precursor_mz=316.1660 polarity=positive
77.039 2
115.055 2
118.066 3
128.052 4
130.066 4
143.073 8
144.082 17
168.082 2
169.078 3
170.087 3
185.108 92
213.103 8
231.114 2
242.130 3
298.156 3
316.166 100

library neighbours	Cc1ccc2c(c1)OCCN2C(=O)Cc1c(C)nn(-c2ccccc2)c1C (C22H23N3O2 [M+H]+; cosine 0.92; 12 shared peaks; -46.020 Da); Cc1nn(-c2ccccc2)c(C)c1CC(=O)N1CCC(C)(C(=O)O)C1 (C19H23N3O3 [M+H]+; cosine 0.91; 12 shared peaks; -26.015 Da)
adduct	[M+H]+
formula	C17H21N3O3
precursor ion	C17H22N3O3+
neutral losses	H2O (water) to 298.156
groups	carboxylic acid; amide; benzene ring; pyrazole
name	3-[2-(3,5-dimethyl-1-phenyl-1H-pyrazol-4-yl)acetamido]-2-methylpropanoic acid
smiles	Cc1nn(-c2ccccc2)c(C)c1CC(=O)NCC(C)C(=O)O
instrument	Bruker timsTOF Pro 2
collision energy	stepped 20/40/60 eV
ccs	180.3
